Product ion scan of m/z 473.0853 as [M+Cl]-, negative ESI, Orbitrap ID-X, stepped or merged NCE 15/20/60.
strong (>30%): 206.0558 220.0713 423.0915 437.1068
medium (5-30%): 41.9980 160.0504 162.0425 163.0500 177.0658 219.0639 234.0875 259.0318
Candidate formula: C19H17F3N4O5
Substructures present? amide; methoxy; benzene ring; pyridine; pyrimidine; trifluoromethyl
Give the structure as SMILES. COc1c(C)cnc2c1c(=O)n(CC(=O)Nc1ccc(OC(F)(F)F)cc1)c(=O)n2C
